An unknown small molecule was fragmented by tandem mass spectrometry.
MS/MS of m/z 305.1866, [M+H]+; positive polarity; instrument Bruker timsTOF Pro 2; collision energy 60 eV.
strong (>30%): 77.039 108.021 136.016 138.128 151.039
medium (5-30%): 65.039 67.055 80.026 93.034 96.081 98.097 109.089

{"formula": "C17H24N2O3", "groups": "amide, phenol, methoxy, tertiary amine, benzene ring, piperidine", "smiles": "COc1cccc(C(=O)NCC2CCN(C3CC3)CC2)c1O"}
